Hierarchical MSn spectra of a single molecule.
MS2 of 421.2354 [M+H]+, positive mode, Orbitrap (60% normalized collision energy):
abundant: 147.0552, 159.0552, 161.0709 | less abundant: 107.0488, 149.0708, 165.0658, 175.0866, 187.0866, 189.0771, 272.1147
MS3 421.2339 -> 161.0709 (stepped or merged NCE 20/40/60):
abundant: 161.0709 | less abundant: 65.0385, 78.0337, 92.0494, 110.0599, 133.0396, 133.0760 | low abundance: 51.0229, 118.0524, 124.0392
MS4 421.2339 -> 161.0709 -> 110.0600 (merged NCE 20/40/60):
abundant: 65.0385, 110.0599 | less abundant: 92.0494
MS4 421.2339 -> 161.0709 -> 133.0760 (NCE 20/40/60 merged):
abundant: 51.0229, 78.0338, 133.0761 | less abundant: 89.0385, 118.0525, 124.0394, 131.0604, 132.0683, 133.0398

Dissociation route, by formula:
C23H29N6O2+ -(C14H20N4O)-> C9H9N2O+ -(C3HN)-> C6H8NO+
C23H29N6O2+ -(C14H20N4O)-> C9H9N2O+ -(CO)-> C8H9N2+
1. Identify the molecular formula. C23H28N6O2
2. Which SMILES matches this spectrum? CC(C)c1noc(-c2cccnc2N2CCCN(C(=O)NCc3ccccc3)CC2)n1
3. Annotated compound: N-BENZYL-4-{3-[3-(PROPAN-2-YL)-1,2,4-OXADIAZOL-5-YL]PYRIDIN-2-YL}-1,4-DIAZEPANE-1-CARBOXAMIDE
